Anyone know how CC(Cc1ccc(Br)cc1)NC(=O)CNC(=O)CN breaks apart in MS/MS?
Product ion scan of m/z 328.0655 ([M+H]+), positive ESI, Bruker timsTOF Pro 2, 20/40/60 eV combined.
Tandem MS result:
# Tall [over 30%]
271.0443, 214.0229, 196.9963, 168.9653, 118.0780
# Medium [5 to 30%]
328.0658, 117.0703, 115.0512, 90.0467, 87.0551
# Short [up to 5%]
283.0454
CCS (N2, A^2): 161.3
